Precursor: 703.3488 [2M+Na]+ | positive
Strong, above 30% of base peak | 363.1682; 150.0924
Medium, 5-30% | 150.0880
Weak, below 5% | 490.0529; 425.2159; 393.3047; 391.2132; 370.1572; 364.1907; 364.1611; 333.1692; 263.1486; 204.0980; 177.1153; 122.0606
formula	C20H24N2O3
precursor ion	C40H48N4NaO6+
groups	carboxylic acid; amide; benzene ring; pyrrolidine
smiles	c1ccccc1C1CN(C(=O)c2cc(C)n(CC)c2C)CC1C(=O)O
instrument	Bruker timsTOF Pro 2
collision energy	stepped 20/40/60 eV
ccs	277.9
